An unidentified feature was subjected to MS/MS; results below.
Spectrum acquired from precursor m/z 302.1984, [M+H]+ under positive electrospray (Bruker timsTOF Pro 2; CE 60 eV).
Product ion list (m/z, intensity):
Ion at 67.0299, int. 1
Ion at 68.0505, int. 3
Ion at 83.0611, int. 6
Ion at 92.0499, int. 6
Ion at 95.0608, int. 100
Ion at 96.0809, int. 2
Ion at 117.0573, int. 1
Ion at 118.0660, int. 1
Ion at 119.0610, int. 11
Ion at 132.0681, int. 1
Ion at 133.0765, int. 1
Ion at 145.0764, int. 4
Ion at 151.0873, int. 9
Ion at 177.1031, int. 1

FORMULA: C16H23N5O
SMILES: n1ccc(C2CCCN(Cc3cncn3C)C2)nc1COC
